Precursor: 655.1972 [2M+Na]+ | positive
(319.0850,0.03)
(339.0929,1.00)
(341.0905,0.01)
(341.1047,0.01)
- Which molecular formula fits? C14H15F3N2O3
- PRECURSOR_FORMULA: C28H30F6N4NaO6+
- Which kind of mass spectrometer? Bruker timsTOF Pro 2
- Which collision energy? 40 eV
- CCS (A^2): 235.0
